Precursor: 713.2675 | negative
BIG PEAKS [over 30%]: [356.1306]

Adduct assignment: [2M-H]-. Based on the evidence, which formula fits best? C20H20FNO4. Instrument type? Bruker timsTOF Pro 2. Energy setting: 20 eV. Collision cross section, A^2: 260.4.
